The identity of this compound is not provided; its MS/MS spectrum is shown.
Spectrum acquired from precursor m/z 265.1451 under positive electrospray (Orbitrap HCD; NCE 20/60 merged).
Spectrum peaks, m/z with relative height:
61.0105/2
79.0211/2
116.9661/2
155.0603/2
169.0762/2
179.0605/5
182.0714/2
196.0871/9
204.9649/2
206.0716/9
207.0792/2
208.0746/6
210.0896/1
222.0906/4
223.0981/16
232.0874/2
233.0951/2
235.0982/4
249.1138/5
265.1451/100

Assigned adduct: [M+H]+. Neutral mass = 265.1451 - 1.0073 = 264.1378 Da.
A 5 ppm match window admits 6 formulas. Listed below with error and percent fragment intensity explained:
C16H16N4 +1.2 ppm, 86%
C13H25FS2 -1.3 ppm, 12%
C8H17F5N4 +1.8 ppm, 67%
C12H21FO5 +2.0 ppm, 46%
C8H20N6O2S +3.7 ppm, 8%
The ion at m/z 196.0871 discriminates the candidates: C16H16N4 gives C12H10N3+, while C8H17F5N4 offers no subformula.
Formula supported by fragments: C16H16N4, +1.2 ppm, RDBE 11.
Subformula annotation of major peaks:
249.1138 C15H13N4+, loss of CH4
235.0982 C14H11N4+, loss of C2H6
223.0981 C13H11N4+, loss of C3H6
208.0746 C12H8N4+, loss of C4H9
206.0716 C13H8N3+, loss of C3H9N
196.0871 C12H10N3+, loss of C4H7N
179.0605 C12H7N2+, loss of C4H10N2
Answer: C16H16N4, CC1CCc2nc(N)c(C#N)c(-c3cccnc3)c2C1
